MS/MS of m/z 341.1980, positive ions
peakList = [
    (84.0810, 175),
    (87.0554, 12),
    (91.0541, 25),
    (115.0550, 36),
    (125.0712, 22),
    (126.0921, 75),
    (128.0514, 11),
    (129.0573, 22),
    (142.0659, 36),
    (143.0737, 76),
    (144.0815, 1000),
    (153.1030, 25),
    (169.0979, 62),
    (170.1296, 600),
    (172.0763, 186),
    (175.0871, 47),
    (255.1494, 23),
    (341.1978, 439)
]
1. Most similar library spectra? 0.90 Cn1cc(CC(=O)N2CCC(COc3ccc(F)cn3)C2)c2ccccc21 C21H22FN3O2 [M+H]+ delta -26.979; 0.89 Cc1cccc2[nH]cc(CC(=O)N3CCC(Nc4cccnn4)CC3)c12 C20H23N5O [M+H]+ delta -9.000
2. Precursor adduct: [M+H]+
3. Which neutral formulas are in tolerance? C19H24N4O2 (+2.3 ppm), C18H28O6 (+6.3 ppm), C16H30F2O3S (+6.9 ppm); 37 CHNOPSFCl formulas within 10 ppm
4. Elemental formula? C19H24N4O2
5. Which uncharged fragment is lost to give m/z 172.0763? C8H15N3O
6. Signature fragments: 84.0810 = tetrahydropyridinium (piperidine type)
7. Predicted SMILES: Cc1ccc2c(CC(=O)N3CCC(N4CCNC4=O)CC3)c[nH]c2c1
8. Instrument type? Bruker timsTOF Pro 2
9. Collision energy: 20/40/60 eV combined
10. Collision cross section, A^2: 183.3
